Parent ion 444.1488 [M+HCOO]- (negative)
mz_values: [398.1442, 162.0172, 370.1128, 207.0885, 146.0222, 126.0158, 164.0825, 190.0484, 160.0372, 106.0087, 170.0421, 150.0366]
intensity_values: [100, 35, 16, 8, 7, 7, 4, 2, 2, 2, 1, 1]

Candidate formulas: C25H22ClN3 (+0.9 ppm), C17H20F3N5O3 (-3.1 ppm), C16H27F2NO6S (-5.3 ppm), C23H23F2NOS (+9.4 ppm); 114 CHNOPSFCl formulas within 10 ppm. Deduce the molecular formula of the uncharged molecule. C17H20F3N5O3. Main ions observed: 398.1442 C17H19F3N5O3-, 370.1128 C15H15F3N5O3-, 162.0172 C6H3F3NO-. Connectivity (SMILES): CCOc1nc(C(F)(F)F)ccc1C(=O)NC1CCc2nc(COC)nn2C1. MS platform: Bruker timsTOF Pro 2. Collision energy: 20/40/60 eV combined. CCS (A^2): 206.6.
